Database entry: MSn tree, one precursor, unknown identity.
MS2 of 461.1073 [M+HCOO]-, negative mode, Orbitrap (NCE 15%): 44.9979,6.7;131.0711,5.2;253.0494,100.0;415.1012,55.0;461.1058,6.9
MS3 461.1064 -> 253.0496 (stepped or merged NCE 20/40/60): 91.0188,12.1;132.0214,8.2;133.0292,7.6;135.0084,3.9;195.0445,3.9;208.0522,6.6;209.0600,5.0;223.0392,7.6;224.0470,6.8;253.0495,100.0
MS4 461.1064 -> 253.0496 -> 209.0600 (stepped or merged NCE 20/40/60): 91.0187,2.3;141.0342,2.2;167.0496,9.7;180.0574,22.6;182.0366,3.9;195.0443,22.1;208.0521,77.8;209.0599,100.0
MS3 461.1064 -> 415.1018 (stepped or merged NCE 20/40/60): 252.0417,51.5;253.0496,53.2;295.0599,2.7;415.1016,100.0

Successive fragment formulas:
C22H21O11- -(C7H12O7)-> C15H9O4- -(CO2)-> C14H9O2-
C22H21O11- -(CH2O2)-> C21H19O9-
1. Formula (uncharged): C21H20O9
2. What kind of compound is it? Phenylpropanoids and polyketides > Isoflavonoids > Isoflavonoid O-glycosides
3. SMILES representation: O=c1c(-c2ccc(O)cc2)coc2cc(OC3OC(CO)C(O)C(O)C3O)ccc12
4. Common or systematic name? Daidzin
